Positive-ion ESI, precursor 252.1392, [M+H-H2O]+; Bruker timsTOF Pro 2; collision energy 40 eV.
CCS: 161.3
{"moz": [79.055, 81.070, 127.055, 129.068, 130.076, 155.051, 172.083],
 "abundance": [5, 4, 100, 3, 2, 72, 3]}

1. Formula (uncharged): C17H19NO2
2. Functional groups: amide, alcohol, benzene ring
3. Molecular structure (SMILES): O=C(NCC1CCCC1O)c1ccc2ccccc2c1
